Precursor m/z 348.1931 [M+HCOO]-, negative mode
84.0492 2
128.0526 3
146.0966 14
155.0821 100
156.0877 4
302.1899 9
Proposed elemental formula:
C17H25N3O2
Which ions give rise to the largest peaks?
302.1899 C17H24N3O2-; 155.0821 C7H11N2O2-
Which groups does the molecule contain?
amide; aniline nitrogen; benzene ring
Structure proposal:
CCNC(=O)CNC(=O)CCN1c2ccccc2CCC1C
Which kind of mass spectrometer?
Bruker timsTOF Pro 2
Collision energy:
stepped 20/40/60 eV
CCS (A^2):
186.5
